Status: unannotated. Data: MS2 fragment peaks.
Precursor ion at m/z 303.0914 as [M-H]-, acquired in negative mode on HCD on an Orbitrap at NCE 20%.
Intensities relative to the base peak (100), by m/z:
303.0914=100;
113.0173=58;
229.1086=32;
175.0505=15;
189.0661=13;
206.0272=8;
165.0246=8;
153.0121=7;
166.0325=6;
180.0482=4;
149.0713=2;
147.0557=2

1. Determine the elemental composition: C14H16N4O2S
2. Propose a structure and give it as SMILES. CC(=O)Nc1ccc(NC(=O)CSc2nccn2C)cc1
3. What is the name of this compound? N-[4-(acetylamino)phenyl]-2-[(1-methyl-1H-imidazol-2-yl)sulfanyl]acetamide
